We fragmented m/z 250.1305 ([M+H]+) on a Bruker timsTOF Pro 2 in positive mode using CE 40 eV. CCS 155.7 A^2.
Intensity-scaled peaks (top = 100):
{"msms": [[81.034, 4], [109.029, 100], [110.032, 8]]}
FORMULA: C11H15N5O2
PRECURSOR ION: C11H16N5O2+
SMILES: CCCC(NC(=O)c1occc1C)c1nnn[nH]1
